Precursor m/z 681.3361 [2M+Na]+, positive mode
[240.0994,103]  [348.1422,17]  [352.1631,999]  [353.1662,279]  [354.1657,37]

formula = C18H23N3O3
smiles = Cc1noc(C)c1NC(=O)NC(c1ccccc1)C1(CO)CCC1
instrument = Bruker timsTOF Pro 2
collision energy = 20/40/60 eV combined
ccs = 261.6
